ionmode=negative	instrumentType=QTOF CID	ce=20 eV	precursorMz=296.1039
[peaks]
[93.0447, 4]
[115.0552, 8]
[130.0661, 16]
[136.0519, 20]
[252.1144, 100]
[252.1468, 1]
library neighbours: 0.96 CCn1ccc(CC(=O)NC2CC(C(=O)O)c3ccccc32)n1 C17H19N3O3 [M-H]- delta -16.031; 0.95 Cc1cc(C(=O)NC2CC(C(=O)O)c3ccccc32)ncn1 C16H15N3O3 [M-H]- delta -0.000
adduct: [M-H]-
candidate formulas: C16H15N3O3 (-0.6 ppm), C9H21ClN5O2P (-3.2 ppm), C11H24ClN3S2 (+3.9 ppm), C8H20ClN7OS (-9.0 ppm); 33 CHNOPSFCl formulas within 10 ppm
formula: C16H15N3O3
fragments: 252.1144 C15H14N3O-, 136.0519 C6H6N3O-, 130.0661 C9H8N-, 115.0552 C9H7-, 93.0447 C5H5N2-
smiles: Cc1cnc(C(=O)NC2CC(C(=O)O)c3ccccc32)cn1
name: 3-(5-methylpyrazine-2-amido)-2,3-dihydro-1H-indene-1-carboxylic acid
